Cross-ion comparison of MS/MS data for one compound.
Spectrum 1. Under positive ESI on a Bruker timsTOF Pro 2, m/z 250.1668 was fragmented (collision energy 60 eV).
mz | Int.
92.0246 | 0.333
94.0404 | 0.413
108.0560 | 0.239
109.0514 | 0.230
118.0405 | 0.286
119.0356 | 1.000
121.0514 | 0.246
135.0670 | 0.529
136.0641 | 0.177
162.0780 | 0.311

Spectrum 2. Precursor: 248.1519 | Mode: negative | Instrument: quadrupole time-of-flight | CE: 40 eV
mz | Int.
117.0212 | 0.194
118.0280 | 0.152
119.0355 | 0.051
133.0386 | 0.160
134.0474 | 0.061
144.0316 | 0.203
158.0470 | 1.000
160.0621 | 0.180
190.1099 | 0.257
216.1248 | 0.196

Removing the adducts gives 249.1595 from 250.1668 as [M+H]+, 249.1592 from 248.1519 as [M-H]-.
1. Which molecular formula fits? C12H19N5O
2. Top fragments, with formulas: from the [M+H]+ precursor, 162.0780 C7H8N5+; 121.0514 C5H5N4+; 119.0356 C5H3N4+
3. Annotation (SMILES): COCCN(CC(C)C)c1ncnc2nc[nH]c12
